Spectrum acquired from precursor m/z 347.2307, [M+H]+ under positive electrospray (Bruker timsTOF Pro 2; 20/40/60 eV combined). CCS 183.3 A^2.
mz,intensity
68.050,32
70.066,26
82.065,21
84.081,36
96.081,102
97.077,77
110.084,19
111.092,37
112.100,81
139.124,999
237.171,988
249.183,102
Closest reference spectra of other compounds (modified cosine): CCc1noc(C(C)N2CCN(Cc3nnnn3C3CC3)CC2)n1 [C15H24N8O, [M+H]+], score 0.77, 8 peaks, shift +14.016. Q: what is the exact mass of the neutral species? 346.2230. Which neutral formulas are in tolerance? C18H29F3N2O (+0.7 ppm), C16H26N8O (+1.3 ppm), C14H31N6O2P (-3.4 ppm), C18H32F2N2S (-5.8 ppm); 18 CHNOPSFCl formulas within 10 ppm. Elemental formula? C16H26N8O. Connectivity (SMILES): CCc1noc(C(C)N2CCN(C(C)c3nnnn3C3CC3)CC2)n1. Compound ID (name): 1-[1-(1-cyclopropyl-1H-1,2,3,4-tetrazol-5-yl)ethyl]-4-[1-(3-ethyl-1,2,4-oxadiazol-5-yl)ethyl]piperazine.
